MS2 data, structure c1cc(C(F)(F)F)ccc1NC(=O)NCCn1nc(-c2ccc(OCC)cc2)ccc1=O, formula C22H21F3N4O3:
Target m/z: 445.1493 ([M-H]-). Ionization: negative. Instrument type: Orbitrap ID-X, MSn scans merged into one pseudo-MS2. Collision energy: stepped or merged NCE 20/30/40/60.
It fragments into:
'160.0376','1.00'[C7H5F3N-] '117.0347','0.41' '158.0371','0.25' '116.0268','0.25' '215.0816','0.17'[C12H11N2O2-] '186.0429','0.09'[C10H6N2O2-] '41.0031','0.07'[C2HO-] '88.0318','0.06'
